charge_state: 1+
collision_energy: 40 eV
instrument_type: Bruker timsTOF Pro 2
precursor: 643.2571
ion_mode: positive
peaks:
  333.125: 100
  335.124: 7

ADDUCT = [2M+Na]+
NEUTRAL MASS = 310.1351
FORMULA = C15H22N2O3S
